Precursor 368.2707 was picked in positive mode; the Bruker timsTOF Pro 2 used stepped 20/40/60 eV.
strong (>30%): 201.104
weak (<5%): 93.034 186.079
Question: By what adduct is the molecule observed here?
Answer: [M+H]+
Question: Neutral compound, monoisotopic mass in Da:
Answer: 367.2624
Question: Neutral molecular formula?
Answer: C23H33N3O
Question: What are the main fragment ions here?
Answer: 201.104 C12H13N2O+
Question: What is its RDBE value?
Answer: 9
Question: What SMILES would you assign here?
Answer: c1ccc(-n2c(=O)c(CNC3CCC4(CCCCC4)CC3)c(C)n2C)cc1
